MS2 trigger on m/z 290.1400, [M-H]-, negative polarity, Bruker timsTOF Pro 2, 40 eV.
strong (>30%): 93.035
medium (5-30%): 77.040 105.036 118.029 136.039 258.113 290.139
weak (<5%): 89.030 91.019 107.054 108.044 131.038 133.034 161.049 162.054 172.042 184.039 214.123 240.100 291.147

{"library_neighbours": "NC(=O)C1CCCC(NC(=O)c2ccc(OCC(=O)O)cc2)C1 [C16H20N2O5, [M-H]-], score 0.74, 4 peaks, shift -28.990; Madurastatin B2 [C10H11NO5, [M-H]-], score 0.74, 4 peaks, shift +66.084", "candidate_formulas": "C16H21NO4 (+0.7 ppm), C9H18F5N5 (-3.3 ppm), C17H17N5 (-3.8 ppm), C7H20F3N7S (+6.8 ppm); 17 CHNOPSFCl formulas within 10 ppm", "formula": "C16H21NO4", "fragments": "136.039 C7H6NO2-, 93.035 C6H5O-, 77.040 C6H5-", "groups": "carboxylic acid; amide; methoxy; benzene ring; piperidine", "smiles": "COc1ccccc1C(=O)N1CCCCC1CCC(=O)O", "name": "3-[1-(2-methoxybenzoyl)piperidin-2-yl]propanoic acid"}
